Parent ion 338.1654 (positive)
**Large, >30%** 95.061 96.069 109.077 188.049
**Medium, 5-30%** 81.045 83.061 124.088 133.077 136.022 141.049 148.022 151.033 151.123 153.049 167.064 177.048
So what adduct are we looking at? [M+H]+. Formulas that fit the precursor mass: C15H23N5O2S (+2.6 ppm), C14H28ClN3O2S (-2.8 ppm), C14H25ClFN3O3 (+3.8 ppm), C12H19N9O3 (-8.8 ppm), C15H20FN5O3 (+9.2 ppm); 39 CHNOPSFCl formulas within 10 ppm. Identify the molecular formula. C15H23N5O2S. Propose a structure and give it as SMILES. C1(c2nn(C)cc2S(=O)(=O)NCCc2cn(C)cn2)CCCC1. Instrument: Bruker timsTOF Pro 2. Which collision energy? 40 eV. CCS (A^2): 184.4.
